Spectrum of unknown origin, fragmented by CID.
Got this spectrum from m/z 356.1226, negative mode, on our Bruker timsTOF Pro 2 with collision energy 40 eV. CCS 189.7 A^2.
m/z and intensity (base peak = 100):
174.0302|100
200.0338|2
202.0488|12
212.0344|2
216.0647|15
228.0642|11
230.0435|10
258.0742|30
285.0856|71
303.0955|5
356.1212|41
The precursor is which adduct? [M-H]-
Which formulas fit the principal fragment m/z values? 228.0642 C11H9F3NO-; 216.0647 C10H9F3NO-; 202.0488 C9H7F3NO-
The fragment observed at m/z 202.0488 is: C9H7F3NO-
Which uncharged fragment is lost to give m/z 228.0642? C5H8N2O2
What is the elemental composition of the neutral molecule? C16H18F3N3O3
Structural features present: phenol, tertiary amine, benzene ring, morpholine, trifluoromethyl
Propose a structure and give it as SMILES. CCc1nnc(C2CN(Cc3cc(O)cc(C(F)(F)F)c3)CCO2)o1
Molecule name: 3-{[2-(5-ethyl-1,3,4-oxadiazol-2-yl)morpholin-4-yl]methyl}-5-(trifluoromethyl)phenol
